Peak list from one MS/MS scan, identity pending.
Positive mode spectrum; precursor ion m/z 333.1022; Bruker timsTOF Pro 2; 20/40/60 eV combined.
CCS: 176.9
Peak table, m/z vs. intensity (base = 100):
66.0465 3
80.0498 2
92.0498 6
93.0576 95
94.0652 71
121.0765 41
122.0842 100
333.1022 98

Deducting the [M+H]+ adduct from the precursor gives 333.1022 - 1.0073 = 332.0949 Da.
Accurate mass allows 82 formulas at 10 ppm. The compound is C15H16N4O3S (+1.8 ppm, 10 rings plus double bonds).
Annotated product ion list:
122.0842 C7H10N2+, loss of C8H7N2O3S
121.0765 C7H9N2+, loss of C8H8N2O3S
94.0652 C6H8N+, loss of C9H9N3O3S
93.0576 C6H7N+, loss of C9H10N3O3S
92.0498 C6H6N+, loss of C9H11N3O3S
Fragmentation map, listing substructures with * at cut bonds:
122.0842 *N(C)c1cccc(C)n1
121.0765 *N(C)c1cccc(C)n1
94.0652 *c1cccc(C)n1
93.0576 *c1cccc(C)n1
Solution: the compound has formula C15H16N4O3S and SMILES o1nc(CC)c2cc(S(=O)(=O)N(C)c3cccc(C)n3)cnc12.
